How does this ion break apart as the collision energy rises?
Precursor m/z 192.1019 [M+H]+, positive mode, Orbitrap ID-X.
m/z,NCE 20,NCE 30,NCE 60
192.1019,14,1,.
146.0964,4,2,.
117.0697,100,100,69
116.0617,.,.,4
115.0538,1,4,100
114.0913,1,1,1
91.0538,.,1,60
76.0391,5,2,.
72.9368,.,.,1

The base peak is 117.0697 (C9H9+) when the collision energy is low and 115.0538 (C9H7+) when it is high.
Deduce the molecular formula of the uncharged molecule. C11H13NO2. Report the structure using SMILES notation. O=C(O)CNC1Cc2ccccc2C1.
